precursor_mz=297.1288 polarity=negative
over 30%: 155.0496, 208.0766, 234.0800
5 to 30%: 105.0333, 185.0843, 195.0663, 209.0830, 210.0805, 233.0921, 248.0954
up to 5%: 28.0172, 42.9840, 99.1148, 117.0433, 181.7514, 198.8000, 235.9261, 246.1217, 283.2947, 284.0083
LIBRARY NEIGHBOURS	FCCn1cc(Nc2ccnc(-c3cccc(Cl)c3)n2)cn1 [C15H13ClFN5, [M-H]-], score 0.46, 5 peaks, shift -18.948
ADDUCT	[M-H]-
FORMULA	C15H15FN6
FRAGMENTS	248.0954 C14H10N5-; 234.0800 C13H8N5-; 185.0843 C10H9N4-
SMILES	c1c(Nc2cc(C)nc(-c3ccccn3)n2)cnn1CCF
INSTRUMENT	Bruker timsTOF Pro 2
COLLISION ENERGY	60 eV
CCS	172.4
